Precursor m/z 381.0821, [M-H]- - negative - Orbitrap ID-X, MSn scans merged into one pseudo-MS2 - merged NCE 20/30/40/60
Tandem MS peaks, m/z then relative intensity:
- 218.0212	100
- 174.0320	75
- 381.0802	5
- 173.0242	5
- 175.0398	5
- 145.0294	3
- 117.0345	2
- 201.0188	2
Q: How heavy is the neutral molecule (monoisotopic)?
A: 382.0900
Q: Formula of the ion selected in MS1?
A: C17H17O10-
Q: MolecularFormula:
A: C17H18O10
Q: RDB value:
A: 9
Q: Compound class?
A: Organooxygen compounds / Carbohydrates and carbohydrate conjugates
Q: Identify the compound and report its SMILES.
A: O=C(O)c1cc(O)c2cccc(O)c2c1OC1OC(CO)C(O)C(O)C1O
